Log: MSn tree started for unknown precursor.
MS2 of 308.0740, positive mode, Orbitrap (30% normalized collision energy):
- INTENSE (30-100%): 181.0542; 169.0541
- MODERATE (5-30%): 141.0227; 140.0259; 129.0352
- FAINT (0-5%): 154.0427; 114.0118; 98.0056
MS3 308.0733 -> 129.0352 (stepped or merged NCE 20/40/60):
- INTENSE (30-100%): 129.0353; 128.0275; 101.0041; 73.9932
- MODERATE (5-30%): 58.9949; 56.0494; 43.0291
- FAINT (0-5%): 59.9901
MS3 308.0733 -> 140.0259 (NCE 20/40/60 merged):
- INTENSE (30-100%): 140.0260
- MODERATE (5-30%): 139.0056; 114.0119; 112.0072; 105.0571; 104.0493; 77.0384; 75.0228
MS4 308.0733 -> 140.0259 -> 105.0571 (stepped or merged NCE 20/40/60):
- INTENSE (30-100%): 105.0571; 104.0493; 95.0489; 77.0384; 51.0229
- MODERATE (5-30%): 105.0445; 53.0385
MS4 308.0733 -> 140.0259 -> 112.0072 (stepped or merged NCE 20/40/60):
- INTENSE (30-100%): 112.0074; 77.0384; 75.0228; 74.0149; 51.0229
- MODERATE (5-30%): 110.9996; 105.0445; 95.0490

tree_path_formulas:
C13H15ClN5S+ -(C9H8ClN2)-> C4H7N3S+
C13H15ClN5S+ -(C6H8N4S)-> C7H7ClN+ -(Cl)-> C7H7N+
C13H15ClN5S+ -(C6H8N4S)-> C7H7ClN+ -(CH2N)-> C6H5Cl+
Adduct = [M+H]+
Formula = C13H14ClN5S
Smiles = CCn1c(CNc2ccc(Cl)cc2)nnc1SCC#N
